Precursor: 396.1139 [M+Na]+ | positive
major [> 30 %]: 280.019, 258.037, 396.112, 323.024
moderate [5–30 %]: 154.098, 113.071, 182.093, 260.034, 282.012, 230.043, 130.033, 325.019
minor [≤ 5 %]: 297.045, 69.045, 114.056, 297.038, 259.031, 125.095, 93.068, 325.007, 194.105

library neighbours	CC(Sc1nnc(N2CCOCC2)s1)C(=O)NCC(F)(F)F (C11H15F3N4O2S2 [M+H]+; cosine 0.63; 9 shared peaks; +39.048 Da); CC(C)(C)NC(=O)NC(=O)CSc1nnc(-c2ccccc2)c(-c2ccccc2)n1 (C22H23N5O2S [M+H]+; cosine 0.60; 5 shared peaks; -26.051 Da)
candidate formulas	C13H22ClF6NO2 (+0.9 ppm), C14H23N5O3S2 (+1.2 ppm), C15H21F5NO2P (+4.5 ppm); 102 CHNOPSFCl formulas within 10 ppm
formula	C14H23N5O3S2
smiles	n1nc(SC(C)C(=O)NC(=O)NC(C)(C)C)sc1N1CCOCC1
instrument	Bruker timsTOF Pro 2
collision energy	stepped 20/40/60 eV
ccs	197.6
